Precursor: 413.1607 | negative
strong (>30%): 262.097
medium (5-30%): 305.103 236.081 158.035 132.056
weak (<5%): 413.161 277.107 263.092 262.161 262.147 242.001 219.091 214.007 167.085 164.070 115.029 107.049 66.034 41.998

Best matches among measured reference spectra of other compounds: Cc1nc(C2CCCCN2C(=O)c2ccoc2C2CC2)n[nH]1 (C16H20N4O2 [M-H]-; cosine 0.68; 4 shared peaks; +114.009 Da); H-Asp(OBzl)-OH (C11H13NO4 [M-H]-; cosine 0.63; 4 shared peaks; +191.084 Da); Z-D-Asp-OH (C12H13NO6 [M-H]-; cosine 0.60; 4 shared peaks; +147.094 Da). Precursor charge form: [M-H]-. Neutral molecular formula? C24H22N4O3. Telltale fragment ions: 41.998 = cyanate. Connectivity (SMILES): CC(NC(=O)OCc1ccccc1)c1ccc(C(=O)Nc2ccnc3[nH]ccc23)cc1. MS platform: Orbitrap ID-X. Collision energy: NCE 45%.
